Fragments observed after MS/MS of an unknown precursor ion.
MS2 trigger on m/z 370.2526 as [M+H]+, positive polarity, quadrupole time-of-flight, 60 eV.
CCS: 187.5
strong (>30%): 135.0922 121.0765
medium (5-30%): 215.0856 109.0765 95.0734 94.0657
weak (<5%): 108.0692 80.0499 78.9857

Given [M+H]+, one obtains M = 370.2526 - 1.0073 = 369.2453 Da.
27 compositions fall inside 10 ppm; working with C19H35N3O2S (+0.9 ppm; RDBE 4).
Main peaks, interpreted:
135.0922 C8H11N2+, loss of C11H25NO2S
121.0765 C7H9N2+, loss of C12H27NO2S
109.0765 C6H9N2+, loss of C13H27NO2S
95.0734 C6H9N+, loss of C13H27N2O2S
94.0657 C6H8N+, loss of C13H28N2O2S
78.9857 CH3O2S+, loss of C18H33N3
Explained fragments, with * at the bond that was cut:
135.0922 *CCn1nc(C)c(C*)c1C
95.0734 *C1CCCN(*)CC1
94.0657 *C1CCCN(*)CC1
78.9857 *S(C)(=O)=O
Hence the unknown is Cc1nn(CCS(C)(=O)=O)c(C)c1CN1CCCC(C(C)(C)C)CC1, corresponding to C19H35N3O2S.
